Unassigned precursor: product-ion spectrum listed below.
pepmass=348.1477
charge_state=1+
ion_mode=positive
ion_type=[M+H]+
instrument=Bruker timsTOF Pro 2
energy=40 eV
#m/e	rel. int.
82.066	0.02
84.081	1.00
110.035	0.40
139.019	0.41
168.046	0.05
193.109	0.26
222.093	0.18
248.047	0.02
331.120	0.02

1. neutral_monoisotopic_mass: 347.1394
2. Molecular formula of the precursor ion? C16H19FN5O3+
3. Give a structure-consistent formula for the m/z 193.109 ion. C9H13N4O+
4. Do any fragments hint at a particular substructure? 84.081 = tetrahydropyridinium (piperidine type)
5. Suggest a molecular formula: C16H18FN5O3
6. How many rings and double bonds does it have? 10
7. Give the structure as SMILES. NC(=O)c1ncn(C2CCN(C(=O)c3c(O)cccc3F)CC2)c1N
